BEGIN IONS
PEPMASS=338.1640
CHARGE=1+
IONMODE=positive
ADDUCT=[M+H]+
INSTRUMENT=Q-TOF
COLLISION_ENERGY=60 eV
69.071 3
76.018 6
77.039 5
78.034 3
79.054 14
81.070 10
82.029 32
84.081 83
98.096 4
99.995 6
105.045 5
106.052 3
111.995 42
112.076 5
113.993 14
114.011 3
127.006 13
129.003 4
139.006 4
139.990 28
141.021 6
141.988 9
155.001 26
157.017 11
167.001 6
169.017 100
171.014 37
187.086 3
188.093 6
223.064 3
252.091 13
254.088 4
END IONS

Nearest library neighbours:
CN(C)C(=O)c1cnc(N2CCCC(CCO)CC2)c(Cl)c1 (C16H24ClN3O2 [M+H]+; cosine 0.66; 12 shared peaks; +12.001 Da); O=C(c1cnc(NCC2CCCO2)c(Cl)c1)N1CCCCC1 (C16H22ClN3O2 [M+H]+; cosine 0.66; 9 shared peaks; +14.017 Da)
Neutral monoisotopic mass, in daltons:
337.1557
Formula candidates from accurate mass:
C17H24ClN3O2 (+3.0 ppm), C16H24N3O3P (+3.5 ppm), C12H21F6N3O (-6.4 ppm); 37 CHNOPSFCl formulas within 10 ppm
Empirical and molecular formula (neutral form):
C17H24ClN3O2
What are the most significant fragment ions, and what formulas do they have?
252.091 C12H15ClN3O+, 169.017 C7H6ClN2O+, 155.001 C6H4ClN2O+, 139.990 C6H3ClNO+, 111.995 C5H3ClN+, 84.081 C5H10N+, 82.029 C4H4NO+, 79.054 C6H7+
What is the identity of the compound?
3-chloro-N-[2-(oxolan-2-yl)ethyl]-5-(piperidine-1-carbonyl)pyridin-2-amine
SMILES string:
C1CCOC1CCNc1ncc(C(=O)N2CCCCC2)cc1Cl
